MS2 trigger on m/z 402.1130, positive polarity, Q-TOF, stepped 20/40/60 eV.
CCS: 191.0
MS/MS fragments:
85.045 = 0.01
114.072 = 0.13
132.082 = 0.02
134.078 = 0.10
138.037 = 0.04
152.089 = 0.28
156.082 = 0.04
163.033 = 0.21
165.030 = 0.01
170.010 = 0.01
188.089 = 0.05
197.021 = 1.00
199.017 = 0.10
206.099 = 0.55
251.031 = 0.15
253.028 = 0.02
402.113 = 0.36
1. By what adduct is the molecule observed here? [M+H]+
2. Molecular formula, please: C17H21F2N3O2S2
3. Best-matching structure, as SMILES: Cc1sc2ncnc(SCCC(=O)N3CCC(F)(F)C(CO)C3)c2c1C
